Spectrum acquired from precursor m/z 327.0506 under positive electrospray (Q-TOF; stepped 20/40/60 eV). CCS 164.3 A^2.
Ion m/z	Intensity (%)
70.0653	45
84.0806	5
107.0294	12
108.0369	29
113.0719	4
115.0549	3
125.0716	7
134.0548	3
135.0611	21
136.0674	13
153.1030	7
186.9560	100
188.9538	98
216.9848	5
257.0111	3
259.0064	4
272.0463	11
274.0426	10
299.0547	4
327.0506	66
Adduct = [M+H]+
Formula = C14H16BrFN2O
Smiles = CC(C)(C#N)C(=O)NCCCc1ccc(Br)cc1F
